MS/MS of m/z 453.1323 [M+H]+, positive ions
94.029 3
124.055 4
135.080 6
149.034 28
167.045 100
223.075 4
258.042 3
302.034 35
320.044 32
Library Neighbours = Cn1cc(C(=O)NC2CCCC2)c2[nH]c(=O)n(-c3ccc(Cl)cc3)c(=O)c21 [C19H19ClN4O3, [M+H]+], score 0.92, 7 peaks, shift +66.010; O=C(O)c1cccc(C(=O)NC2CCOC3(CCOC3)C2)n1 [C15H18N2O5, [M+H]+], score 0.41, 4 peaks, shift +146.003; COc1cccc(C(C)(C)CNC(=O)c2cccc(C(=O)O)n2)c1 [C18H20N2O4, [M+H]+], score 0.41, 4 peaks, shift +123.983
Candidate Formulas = C23H21ClN4O4 (-0.2 ppm), C23H20F4O5 (+0.7 ppm), C17H26Cl2N4O6 (+4.6 ppm), C25H21FO7 (-4.7 ppm); 158 CHNOPSFCl formulas within 5 ppm
Formula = C23H21ClN4O4
Fragments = 258.042 C13H9ClN3O+; 149.034 C7H5N2O2+; 135.080 C9H11O+
Smiles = COc1ccccc1CCNC(=O)c1cn(C)c2c(=O)n(-c3ccc(Cl)cc3)c(=O)[nH]c12
Instrument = Orbitrap ID-X
Collision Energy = 60% (normalized)
